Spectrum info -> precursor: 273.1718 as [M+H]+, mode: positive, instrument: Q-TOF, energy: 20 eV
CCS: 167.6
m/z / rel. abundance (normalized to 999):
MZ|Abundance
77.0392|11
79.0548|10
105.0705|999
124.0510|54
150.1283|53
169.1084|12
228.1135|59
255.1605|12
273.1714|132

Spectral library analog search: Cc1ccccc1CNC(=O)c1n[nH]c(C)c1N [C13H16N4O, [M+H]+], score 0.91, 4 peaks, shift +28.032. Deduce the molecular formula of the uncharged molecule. C15H20N4O. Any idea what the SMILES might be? CCN(Cc1ccccc1C)C(=O)CCc1nnc[nH]1. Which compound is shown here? N-ethyl-N-[(2-methylphenyl)methyl]-3-(4H-1,2,4-triazol-3-yl)propanamide.
